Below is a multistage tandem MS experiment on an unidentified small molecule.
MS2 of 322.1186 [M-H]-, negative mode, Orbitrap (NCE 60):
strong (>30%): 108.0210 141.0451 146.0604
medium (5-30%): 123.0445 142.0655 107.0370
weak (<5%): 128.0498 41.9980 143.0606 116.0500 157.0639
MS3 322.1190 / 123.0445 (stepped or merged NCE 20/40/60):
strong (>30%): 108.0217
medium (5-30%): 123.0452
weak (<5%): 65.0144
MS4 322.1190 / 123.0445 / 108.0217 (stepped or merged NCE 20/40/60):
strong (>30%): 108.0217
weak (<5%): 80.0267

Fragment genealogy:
C18H16N3O3-, minus C11H9N3O gives C7H7O2-, minus CH3 gives C6H4O2-
formula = C18H17N3O3
smiles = COc1ccccc1OCC(=O)NN=Cc1c[nH]c2ccccc12
